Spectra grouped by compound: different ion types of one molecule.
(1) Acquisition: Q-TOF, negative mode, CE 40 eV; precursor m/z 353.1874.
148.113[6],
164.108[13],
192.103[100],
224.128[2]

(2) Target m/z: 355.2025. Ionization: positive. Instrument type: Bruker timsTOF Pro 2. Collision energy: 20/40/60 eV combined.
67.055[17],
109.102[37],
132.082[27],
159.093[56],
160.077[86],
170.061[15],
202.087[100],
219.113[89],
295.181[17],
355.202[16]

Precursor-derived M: 354.1947 from 353.1874 as [M-H]-, 354.1952 from 355.2025 as [M+H]+.
Formula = C21H26N2O3
Fragments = from the [M-H]- precursor, 192.103 C11H14NO2-, 164.108 C10H14NO-, 148.113 C10H14N-
Smiles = COC(=O)C(Cc1c[nH]c2ccccc12)NC(=O)CC1CC2CCC1C2
